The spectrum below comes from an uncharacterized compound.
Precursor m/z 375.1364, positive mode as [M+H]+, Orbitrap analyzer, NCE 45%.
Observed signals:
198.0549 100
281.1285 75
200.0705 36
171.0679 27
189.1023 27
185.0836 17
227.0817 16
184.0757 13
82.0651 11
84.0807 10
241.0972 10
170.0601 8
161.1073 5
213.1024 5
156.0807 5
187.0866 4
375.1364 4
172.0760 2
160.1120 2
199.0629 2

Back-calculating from [M+H]+, 375.1364 - 1.0073 yields a neutral mass of 374.1291 Da.
5 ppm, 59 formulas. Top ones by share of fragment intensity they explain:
C19H22N2O4S -2.4 ppm, 100%
C10H24FN6O4PS -2.7 ppm, 99%
C17H16F2N6O2 -3.1 ppm, 100%
C10H21F2N6O5P +3.2 ppm, 99%
C19H19FN2O5 +3.5 ppm, 100%
NOTE: C19H22N2O4S and C17H16F2N6O2 tie on coverage -> reporting C19H22N2O4S (-2.4 ppm, RDBE 10)
The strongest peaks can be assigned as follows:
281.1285 C17H17N2O2+, loss of C2H6O2S
227.0817 C13H11N2O2+, loss of C6H12O2S
200.0705 C12H10NO2+, loss of C7H13NO2S
198.0549 C12H8NO2+, loss of C7H15NO2S
189.1023 C11H13N2O+, loss of C8H10O3S
84.0807 C5H10N+, loss of C14H13NO4S; tetrahydropyridinium (piperidine type)
82.0651 C5H8N+, loss of C14H15NO4S
Output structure CCS(=O)(=O)C1CCN(C(=O)c2cnccc2Oc2ccccc2)CC1, formula C19H22N2O4S.
